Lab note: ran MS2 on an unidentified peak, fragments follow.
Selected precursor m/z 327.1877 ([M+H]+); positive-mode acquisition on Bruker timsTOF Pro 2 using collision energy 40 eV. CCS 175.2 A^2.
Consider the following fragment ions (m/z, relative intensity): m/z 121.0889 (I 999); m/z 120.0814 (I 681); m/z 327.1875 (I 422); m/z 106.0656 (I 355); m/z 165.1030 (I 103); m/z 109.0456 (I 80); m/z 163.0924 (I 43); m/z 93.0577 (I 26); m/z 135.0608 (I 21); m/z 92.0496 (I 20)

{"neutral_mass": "326.1794", "precursor_ion": "C20H24FN2O+", "fragments": "165.1030 C9H13N2O+, 121.0889 C8H11N+, 106.0656 C7H8N+", "diagnostic_ions": "109.0456 = fluorobenzyl", "formula": "C20H23FN2O", "rdbe": "10", "groups": "amide, benzene ring, pyridine, aryl fluoride", "smiles": "CC(C)(C(=O)NCC1(Cc2ccc(F)cc2)CC1)c1cccnc1"}
